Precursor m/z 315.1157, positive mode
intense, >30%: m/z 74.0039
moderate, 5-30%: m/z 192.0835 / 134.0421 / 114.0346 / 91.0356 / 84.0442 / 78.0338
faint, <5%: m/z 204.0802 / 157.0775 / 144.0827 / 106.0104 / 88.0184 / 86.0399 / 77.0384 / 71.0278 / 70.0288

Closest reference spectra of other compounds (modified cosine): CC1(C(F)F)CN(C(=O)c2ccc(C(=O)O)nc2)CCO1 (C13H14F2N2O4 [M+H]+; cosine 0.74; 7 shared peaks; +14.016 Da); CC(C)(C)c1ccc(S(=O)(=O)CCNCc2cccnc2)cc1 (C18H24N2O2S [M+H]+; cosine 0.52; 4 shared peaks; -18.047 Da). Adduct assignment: [M+H]+. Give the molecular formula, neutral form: C14H16F2N2O4. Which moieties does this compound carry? carboxylic acid, amide, pyridine, morpholine. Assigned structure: CC1CN(C(=O)c2ccc(C(=O)O)nc2)CC(C)(C(F)F)O1. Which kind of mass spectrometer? Bruker timsTOF Pro 2. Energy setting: 60 eV. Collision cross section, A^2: 170.3.
